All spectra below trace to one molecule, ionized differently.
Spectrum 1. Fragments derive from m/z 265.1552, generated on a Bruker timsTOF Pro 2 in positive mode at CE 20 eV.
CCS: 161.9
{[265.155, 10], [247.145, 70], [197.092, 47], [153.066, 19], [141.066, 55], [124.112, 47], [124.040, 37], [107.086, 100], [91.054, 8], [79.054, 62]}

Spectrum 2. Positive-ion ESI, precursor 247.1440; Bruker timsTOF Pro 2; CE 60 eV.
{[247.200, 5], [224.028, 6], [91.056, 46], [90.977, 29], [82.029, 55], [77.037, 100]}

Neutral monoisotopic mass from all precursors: 264.1479 from 265.1552 as [M+H]+, 264.1473 from 247.1440 as [M+H-H2O]+.
1. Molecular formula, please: C14H20N2O3
2. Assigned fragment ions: from the [M+H]+ precursor, 247.145 C14H19N2O2+; 197.092 C9H13N2O3+; 141.066 C6H9N2O2+; 107.086 C8H11+; 79.054 C6H7+
3. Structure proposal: N1(C(=O)Cc2cc(C)no2)CCC(O)CC12CCC2
